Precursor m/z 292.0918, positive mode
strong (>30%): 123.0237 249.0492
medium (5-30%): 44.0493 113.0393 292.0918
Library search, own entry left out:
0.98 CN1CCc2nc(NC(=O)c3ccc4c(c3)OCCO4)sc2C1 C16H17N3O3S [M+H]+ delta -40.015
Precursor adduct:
[M+H]+
Possible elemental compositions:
C14H14FN3OS (+1.2 ppm), C9H9F4N7 (-3.5 ppm), C19H11F2N (-4.9 ppm); 16 CHNOPSFCl formulas within 5 ppm
Which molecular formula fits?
C14H14FN3OS
Which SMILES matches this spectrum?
CN1CCc2nc(NC(=O)c3cccc(F)c3)sc2C1
What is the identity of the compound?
3-FLUORO-N-{5-METHYL-4H,5H,6H,7H-[1,3]THIAZOLO[5,4-C]PYRIDIN-2-YL}BENZAMIDE
Which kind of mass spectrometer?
Orbitrap ID-X
Energy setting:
stepped or merged NCE 15/20/60
